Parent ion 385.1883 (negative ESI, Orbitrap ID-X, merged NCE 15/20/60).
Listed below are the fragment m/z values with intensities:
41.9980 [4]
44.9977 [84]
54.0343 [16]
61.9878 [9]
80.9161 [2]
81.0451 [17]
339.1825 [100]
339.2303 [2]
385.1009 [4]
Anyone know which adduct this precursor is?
[M+HCOO]-
Calculate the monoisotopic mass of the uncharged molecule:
340.1899
Formula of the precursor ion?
C20H25N4O4-
Assign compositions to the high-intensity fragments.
339.1825 C19H23N4O2-, 54.0343 C3H4N-, 41.9980 CNO-
Which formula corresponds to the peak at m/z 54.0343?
C3H4N-
Losses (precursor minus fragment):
CH2O2 (formic acid from the adduct) to 339.1825
Identify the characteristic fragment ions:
41.9980 = cyanate
Top-ranked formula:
C19H24N4O2
How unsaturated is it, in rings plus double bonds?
10
Detected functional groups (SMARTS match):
amide, benzene ring, pyrazole
Name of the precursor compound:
1-METHYL-N-{[1-(3-METHYLBUTANOYL)-2,3-DIHYDRO-1H-INDOL-5-YL]METHYL}-1H-PYRAZOLE-5-CARBOXAMIDE
Translate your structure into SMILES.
CC(C)CC(=O)N1CCc2cc(CNC(=O)c3ccnn3C)ccc21
